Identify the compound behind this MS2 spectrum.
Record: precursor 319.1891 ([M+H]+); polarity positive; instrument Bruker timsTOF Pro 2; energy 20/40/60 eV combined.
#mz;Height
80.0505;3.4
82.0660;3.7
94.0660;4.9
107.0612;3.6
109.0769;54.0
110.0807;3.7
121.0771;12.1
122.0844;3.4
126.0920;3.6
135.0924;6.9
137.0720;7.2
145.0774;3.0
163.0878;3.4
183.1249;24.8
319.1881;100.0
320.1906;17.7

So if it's [M+H]+, the molecule itself is 319.1891 - 1.0073 = 318.1818 Da.
Formula: C15H22N6O2, +4.4 ppm, RDBE 8 (one of 22 candidates at 10 ppm).
Reading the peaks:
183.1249 C8H15N4O+, loss of C7H8N2O
137.0720 C7H9N2O+, loss of C8H14N4O
126.0920 C7H12NO+, loss of C8H11N5O
121.0771 C7H9N2+, loss of C8H14N4O2
109.0769 C6H9N2+, loss of C9H14N4O2
107.0612 C6H7N2+, loss of C9H16N4O2
94.0660 C6H8N+, loss of C9H15N5O2
82.0660 C5H8N+, loss of C10H15N5O2
80.0505 C5H6N+, loss of C10H17N5O2
Candidate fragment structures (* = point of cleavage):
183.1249 *N1CC(OC)C(c2cn(C)nn2)C1
137.0720 *C(=O)Cn1nc(C)cc1C
109.0769 *Cn1nc(C)cc1C
107.0612 *Cn1nc(C)cc1C
Verdict: c1(C)cc(C)nn1CC(=O)N1CC(OC)C(c2cn(C)nn2)C1 (formula C15H22N6O2).
